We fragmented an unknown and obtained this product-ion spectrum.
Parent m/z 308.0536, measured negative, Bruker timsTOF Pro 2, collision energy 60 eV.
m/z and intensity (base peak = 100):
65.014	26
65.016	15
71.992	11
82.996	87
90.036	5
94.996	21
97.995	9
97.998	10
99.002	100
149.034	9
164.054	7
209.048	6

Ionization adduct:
[M-H]-
Assignment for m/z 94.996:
C5H3S-
Anyone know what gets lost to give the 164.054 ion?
C4H4N2O2S
Which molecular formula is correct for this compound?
C13H15N3O2S2
Unsaturation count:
8
What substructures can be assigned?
amide; thiophene; thiazole
Candidate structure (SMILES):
C(=O)(NC(C(=O)Nc1nccs1)C(C)C)c1cccs1
